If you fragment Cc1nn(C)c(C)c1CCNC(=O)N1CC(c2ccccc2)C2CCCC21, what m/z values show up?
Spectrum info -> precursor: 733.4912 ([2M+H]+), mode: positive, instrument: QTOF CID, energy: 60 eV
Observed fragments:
**high** 171.116 [C13H15+] 214.124 [C14H16NO+] 367.249 [C22H31N4O+]
**mid** 91.055 [C7H7+] 95.049 [C6H7O+] 129.071 [C10H9+] 137.108 [C8H13N2+] 157.102 [C12H13+] 169.103 [C13H13+] 180.113 [C9H14N3O+] 185.097 [C13H13O+] 186.129 [C13H16N+] 188.144 [C13H18N+]
**low** 132.045 [C8H6NO+] 146.061 [C9H8NO+] 196.113 [C14H14N+]
